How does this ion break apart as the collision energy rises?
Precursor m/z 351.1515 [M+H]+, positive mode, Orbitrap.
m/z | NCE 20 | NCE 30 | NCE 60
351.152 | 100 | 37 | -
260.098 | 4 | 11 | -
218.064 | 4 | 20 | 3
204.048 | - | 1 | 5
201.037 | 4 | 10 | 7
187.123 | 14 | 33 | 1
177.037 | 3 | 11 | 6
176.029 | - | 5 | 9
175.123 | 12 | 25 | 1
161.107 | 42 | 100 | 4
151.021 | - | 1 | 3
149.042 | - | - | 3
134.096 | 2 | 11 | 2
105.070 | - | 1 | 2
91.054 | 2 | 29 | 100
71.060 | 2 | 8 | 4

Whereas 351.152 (C21H23N2OS+) is the most intense fragment under gentle conditions, 91.054 (C7H7+) prevails under harsh ones.
Question: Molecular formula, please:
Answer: C21H22N2OS
Question: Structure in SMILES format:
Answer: Cc1ccc2scc(N3CCN(Cc4ccccc4)CC3)c(=O)c2c1
